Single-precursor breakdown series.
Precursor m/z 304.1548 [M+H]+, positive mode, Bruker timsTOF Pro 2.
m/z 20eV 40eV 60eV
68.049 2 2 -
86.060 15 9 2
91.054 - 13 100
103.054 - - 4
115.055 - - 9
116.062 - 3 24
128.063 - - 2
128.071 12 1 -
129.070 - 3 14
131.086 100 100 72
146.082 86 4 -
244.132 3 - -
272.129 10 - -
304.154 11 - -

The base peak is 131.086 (C10H11+) when the collision energy is low and 91.054 (C7H7+) when it is high.
Which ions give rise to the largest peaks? 272.129 C16H18NO3+; 146.082 C6H12NO3+; 131.086 C10H11+; 129.070 C10H9+; 128.071 C6H10NO2+; 116.062 C9H8+; 91.054 C7H7+; 86.060 C4H8NO+
Formula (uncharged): C17H21NO4
Suggested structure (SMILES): COC(=O)C1(NC(=O)C2CCCc3ccccc32)CC(O)C1
